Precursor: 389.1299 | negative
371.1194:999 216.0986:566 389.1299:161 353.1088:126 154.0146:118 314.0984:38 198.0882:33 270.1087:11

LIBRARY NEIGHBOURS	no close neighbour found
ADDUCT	[M-H]-
NEUTRAL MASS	390.1387
FORMULA	C14H22N4O9
FRAGMENTS	371.1194 C14H19N4O8-, 353.1088 C14H17N4O7-, 314.0984 C12H16N3O7-, 216.0986 C8H14N3O4-, 154.0146 C6H4NO4-
SMILES	CC(N)C(=O)NC(CCC(=O)O)C(=O)NC(CC(=O)O)C(=O)NCC(=O)O
NAME	Epitalon
INSTRUMENT	Orbitrap ID-X
COLLISION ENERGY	15% (normalized)
